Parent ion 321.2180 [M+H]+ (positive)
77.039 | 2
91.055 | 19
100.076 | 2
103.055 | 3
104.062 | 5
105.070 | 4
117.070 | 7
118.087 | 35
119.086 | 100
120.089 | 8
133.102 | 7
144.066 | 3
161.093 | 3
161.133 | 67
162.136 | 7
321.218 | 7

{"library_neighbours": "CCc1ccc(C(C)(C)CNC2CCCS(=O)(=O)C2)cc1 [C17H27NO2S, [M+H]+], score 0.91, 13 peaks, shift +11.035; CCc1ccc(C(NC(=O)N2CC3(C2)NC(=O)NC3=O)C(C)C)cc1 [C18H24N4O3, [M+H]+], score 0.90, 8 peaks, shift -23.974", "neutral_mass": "320.2100", "formula": "C18H28N2O3", "precursor_ion": "C18H29N2O3+", "diagnostic_ions": "91.055 = benzyl/tropylium", "smiles": "CCc1ccc(C(NC(=O)N2CCOC(CO)C2)C(C)C)cc1", "instrument": "Bruker timsTOF Pro 2", "collision_energy": "stepped 20/40/60 eV", "ccs": "180.7"}
